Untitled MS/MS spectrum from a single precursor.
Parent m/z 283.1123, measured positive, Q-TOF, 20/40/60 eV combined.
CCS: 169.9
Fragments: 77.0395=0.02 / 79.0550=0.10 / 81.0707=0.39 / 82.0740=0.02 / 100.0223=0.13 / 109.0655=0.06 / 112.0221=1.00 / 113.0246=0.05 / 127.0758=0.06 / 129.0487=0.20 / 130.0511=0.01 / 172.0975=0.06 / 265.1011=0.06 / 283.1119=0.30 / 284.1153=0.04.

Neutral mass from [M+H]+: 283.1123 - 1.0073 = 282.1050 Da.
Note: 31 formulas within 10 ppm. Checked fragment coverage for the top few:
C10H19FN2O4S +0.2 ppm, 97%
C13H18N2O3S +4.3 ppm, 97%
C7H19N6O2PS +7.9 ppm, 95%
Coverage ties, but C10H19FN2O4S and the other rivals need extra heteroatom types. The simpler C13H18N2O3S is right (+4.3 ppm; RDBE 6).
The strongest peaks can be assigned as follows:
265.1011 C13H17N2O2S+, loss of water (H2O)
172.0975 C8H14NO3+, loss of C5H5NS
129.0487 C5H9N2S+, loss of C8H10O3
127.0758 C7H11O2+, loss of C6H8N2OS
112.0221 C5H6NS+, loss of C8H13NO3
109.0655 C7H9O+, loss of C6H10N2O2S
100.0223 C4H6NS+, loss of C9H13NO3
81.0707 C6H9+, loss of C7H10N2O3S
79.0550 C6H7+, loss of C7H12N2O3S
Q: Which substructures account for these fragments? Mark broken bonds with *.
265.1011 *C(=O)C1CCC(C(=O)NCCc2nccs2)CC1
172.0975 *NC(=O)C1CCC(C(=O)O)CC1
129.0487 *NCCc1nccs1
127.0758 *C1CCC(C(=O)O)CC1
Hence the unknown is O=C(O)C1CCC(C(=O)NCCc2nccs2)CC1, corresponding to C13H18N2O3S.
